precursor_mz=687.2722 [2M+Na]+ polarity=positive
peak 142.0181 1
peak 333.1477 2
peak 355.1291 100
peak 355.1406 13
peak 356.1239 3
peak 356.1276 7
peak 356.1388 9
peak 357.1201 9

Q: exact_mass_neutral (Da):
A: 332.1419
Q: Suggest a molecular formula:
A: C15H20N6OS
Q: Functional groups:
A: amide; piperazine; thiazole; pyrimidine
Q: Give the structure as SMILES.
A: Cc1nc(C(=O)N2CCN(c3ccnc(N(C)C)n3)CC2)cs1
Q: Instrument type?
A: Bruker timsTOF Pro 2
Q: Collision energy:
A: 40 eV
Q: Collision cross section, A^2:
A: 269.1
